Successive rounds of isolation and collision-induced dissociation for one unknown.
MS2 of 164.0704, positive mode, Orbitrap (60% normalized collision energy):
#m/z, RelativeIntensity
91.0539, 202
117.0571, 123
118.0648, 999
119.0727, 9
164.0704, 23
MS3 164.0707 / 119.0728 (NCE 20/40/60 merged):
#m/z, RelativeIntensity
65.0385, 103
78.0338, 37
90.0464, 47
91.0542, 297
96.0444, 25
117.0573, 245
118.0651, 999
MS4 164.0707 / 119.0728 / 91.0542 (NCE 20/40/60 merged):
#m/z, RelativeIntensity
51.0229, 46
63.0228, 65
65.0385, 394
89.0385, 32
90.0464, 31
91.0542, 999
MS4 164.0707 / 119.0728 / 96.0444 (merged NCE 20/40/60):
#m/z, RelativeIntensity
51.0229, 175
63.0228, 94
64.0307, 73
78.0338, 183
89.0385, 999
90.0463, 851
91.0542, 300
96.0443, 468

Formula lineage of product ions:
C9H10NO2+, minus CHO2 gives C8H9N+, minus CH2N gives C7H7+
Q: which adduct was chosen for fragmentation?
[M+H]+
Suggest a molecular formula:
C9H9NO2
Any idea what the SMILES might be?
C1(C(=O)O)Cc2cccnc2C1
